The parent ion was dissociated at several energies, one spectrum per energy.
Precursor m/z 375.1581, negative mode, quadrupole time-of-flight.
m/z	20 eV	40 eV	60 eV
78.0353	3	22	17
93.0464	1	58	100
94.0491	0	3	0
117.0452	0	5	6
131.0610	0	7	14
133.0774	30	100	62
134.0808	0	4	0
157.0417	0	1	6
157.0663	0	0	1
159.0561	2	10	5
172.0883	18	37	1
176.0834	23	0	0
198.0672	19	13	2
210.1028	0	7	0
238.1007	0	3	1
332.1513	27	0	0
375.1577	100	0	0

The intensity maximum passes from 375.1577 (C20H19N6O2-) at low energy to 93.0464 (C5H5N2-) at high energy.
Question: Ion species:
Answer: [M-H]-
Question: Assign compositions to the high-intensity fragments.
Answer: 332.1513 C19H18N5O-; 198.0672 C11H8N3O-; 176.0834 C9H10N3O-; 172.0883 C10H10N3-; 133.0774 C8H9N2-; 131.0610 C8H7N2-; 93.0464 C5H5N2-; 78.0353 C5H4N-
Question: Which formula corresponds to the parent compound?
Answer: C20H20N6O2
Question: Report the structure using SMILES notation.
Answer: CCc1c(C(=O)Nc2ccc3c(c2)N(C(N)=O)CC3)cnn1-c1ccccn1
